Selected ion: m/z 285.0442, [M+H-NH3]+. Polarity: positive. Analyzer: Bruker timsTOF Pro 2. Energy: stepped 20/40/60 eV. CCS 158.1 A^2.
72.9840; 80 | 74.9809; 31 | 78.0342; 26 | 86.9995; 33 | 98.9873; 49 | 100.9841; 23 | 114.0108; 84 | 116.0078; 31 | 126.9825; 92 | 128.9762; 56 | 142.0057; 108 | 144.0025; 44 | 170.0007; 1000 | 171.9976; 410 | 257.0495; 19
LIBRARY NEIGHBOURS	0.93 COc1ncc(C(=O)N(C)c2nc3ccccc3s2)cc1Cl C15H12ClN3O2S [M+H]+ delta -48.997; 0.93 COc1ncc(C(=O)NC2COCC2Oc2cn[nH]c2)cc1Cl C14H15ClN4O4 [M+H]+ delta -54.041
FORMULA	C12H13ClFN3O3
FRAGMENTS	170.0007 C7H5ClNO2+; 142.0057 C6H5ClNO+; 114.0108 C5H5ClN+
SMILES	COc1ncc(C(=O)N2CC(F)CC2C(N)=O)cc1Cl
NAME	(2S,4R)-1-(5-chloro-6-methoxypyridine-3-carbonyl)-4-fluoropyrrolidine-2-carboxamide
